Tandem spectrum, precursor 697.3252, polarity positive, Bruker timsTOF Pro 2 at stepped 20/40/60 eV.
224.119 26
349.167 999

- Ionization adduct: [2M+H]+
- Formula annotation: C20H20N4O2
- Assign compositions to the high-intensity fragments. 349.167 C20H21N4O2+
- Structure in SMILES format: n1(C)c(-c2cccc(NC(=O)C3CCNC(=O)C3)c2)nc2ccccc21
